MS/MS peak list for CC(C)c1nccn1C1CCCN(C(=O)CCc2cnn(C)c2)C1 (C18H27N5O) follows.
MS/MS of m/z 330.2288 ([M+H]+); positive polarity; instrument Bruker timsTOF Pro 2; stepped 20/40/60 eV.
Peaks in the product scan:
84.0809 100
95.0606 17
111.0919 4
137.0711 4
220.1450 27
330.2296 69
CCS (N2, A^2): 174.8
